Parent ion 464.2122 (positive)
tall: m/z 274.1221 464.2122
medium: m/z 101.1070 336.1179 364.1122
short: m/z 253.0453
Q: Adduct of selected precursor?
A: [M+H]+
Q: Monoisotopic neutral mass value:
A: 463.2053
Q: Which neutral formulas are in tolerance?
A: C22H30FN5O3S (-0.9 ppm), C20H35ClF4NO2P (+4.1 ppm), C21H35ClFN3O3S (-4.8 ppm); 87 CHNOPSFCl formulas within 5 ppm
Q: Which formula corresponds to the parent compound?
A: C22H30FN5O3S
Q: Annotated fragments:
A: 364.1122 C17H19FN3O3S+, 336.1179 C16H19FN3O2S+, 274.1221 C11H20N3O3S+, 101.1070 C5H13N2+
Q: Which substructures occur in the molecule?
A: amide, tertiary amine, sulfonamide, benzene ring, piperidine, piperazine, pyrazole
Q: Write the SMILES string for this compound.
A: Cc1nn(-c2ccc(F)cc2)c(C)c1S(=O)(=O)N1CCC(C(=O)N2CCN(C)CC2)CC1
Q: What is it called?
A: 1-(1-{[1-(4-FLUOROPHENYL)-3,5-DIMETHYL-1H-PYRAZOL-4-YL]SULFONYL}PIPERIDINE-4-CARBONYL)-4-METHYLPIPERAZINE
Q: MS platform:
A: Orbitrap ID-X
Q: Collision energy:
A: 20% (normalized)
